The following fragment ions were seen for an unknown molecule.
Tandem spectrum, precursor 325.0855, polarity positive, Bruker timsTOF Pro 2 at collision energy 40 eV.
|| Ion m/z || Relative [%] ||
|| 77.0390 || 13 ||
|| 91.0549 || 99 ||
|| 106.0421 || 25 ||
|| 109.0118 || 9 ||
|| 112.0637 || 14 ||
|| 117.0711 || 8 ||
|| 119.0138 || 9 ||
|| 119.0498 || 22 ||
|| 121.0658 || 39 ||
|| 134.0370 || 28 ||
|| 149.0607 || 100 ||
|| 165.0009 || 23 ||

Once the [M+H]+ adduct is accounted for, M = 325.0855 - 1.0073 = 324.0782 Da.
89 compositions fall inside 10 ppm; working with C14H16N2O5S (+0.7 ppm; RDBE 8).
Key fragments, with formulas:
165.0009 C8H5O2S+, loss of C6H12N2O3
149.0607 C9H9O2+, loss of C5H8N2O3S
134.0370 C8H6O2+, loss of C6H11N2O3S
121.0658 C8H9O+, loss of C6H8N2O4S
119.0498 C8H7O+, loss of C6H10N2O4S
106.0421 C7H6O+, loss of C7H11N2O4S
91.0549 C7H7+, loss of C7H10N2O5S
Fragment-to-structure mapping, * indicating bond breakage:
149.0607 *c1cccc(C(=O)OC)c1C
121.0658 *C(=O)c1cccc(*)c1C
119.0498 *C(=O)c1cccc(*)c1C
91.0549 *c1cccc(*)c1C
Pretty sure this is c1cc(C(=O)OC)c(C)c(S(=O)(=O)Nc2c(C)noc2C)c1 - formula checks out as C14H16N2O5S.
